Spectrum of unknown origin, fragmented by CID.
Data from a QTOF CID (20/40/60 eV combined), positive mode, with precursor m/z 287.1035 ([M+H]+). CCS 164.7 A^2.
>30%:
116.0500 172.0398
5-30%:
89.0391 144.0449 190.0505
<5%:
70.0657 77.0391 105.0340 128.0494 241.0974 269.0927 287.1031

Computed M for [M+H]+: 287.1035 - 1.0073 = 286.0962
Against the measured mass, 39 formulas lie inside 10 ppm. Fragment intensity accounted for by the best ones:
C8H14N8O2S +0.6 ppm, 91%
C15H14N2O4 +3.0 ppm, 100%
C9H15N6O3P +6.6 ppm, 100%
C8H11FN8O3 +8.4 ppm, 100%
Result: C15H14N2O4 (+3.0 ppm, RDBE 10). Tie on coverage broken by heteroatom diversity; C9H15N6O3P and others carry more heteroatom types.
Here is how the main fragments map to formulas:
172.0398 C10H6NO2+, loss of C5H9NO2
144.0449 C9H6NO+, loss of C6H9NO3
116.0500 C8H6N+, loss of C7H9NO4
Product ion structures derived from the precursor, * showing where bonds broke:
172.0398 *C(=O)c1coc(-c2ccccc2)n1
144.0449 *c1coc(-c2ccccc2)n1
Identification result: 2-[N-cyclopropyl-1-(2-phenyl-1,3-oxazol-4-yl)formamido]acetic acid (C15H14N2O4) with SMILES O=C(O)CN(C(=O)c1coc(-c2ccccc2)n1)C1CC1.
